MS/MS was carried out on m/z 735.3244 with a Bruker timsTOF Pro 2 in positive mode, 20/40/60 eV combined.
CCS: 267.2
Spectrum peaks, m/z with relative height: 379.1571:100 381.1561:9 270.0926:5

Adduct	[2M+Na]+
Formula	C19H24N4OS
Precursor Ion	C38H48N8NaO2S2+
Smiles	CC(NC(=O)CSc1nncn1C1CC1)c1ccc2c(c1)CCCC2
Name	2-[(4-cyclopropyl-4H-1,2,4-triazol-3-yl)sulfanyl]-N-[1-(5,6,7,8-tetrahydronaphthalen-2-yl)ethyl]acetamide
